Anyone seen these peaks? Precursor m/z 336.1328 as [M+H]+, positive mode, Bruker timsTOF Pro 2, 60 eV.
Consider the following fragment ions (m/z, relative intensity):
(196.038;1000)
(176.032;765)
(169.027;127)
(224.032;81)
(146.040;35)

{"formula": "C17H16F3N3O", "smiles": "O=C(c1cnc2ccccc2c1C(F)(F)F)N1CCC2CNCC21"}
